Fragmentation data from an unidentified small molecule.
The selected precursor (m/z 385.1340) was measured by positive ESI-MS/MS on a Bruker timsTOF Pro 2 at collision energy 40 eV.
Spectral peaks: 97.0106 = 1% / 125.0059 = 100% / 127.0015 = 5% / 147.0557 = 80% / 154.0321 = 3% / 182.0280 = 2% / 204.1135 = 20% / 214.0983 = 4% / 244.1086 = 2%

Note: [M+H]+ assumed; M = 385.1340 - 1.0073 = 384.1267 Da.
Considering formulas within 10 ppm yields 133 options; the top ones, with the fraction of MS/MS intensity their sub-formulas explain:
C16H21FN4O4S -0.1 ppm, 100%
C14H15F3N8O2 -0.7 ppm, 100%
C19H20N4O3S +2.9 ppm, 100%
Both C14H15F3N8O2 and C19H20N4O3S rationalize the MS/MS pattern to the same extent, and the correct formula is C19H20N4O3S (+2.9 ppm, RDBE 12).
Peak-by-peak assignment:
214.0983 C12H12N3O+, loss of C7H9NO2S
204.1135 C11H14N3O+, loss of C8H7NO2S
154.0321 C7H8NOS+, loss of C12H13N3O2
147.0557 C8H7N2O+, loss of C11H14N2O2S
125.0059 C6H5OS+, loss of C13H16N4O2
The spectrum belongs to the C19H20N4O3S compound CCN(Cc1nc2ccccc2c(=O)[nH]1)C(=O)CNC(=O)c1ccc(C)s1.
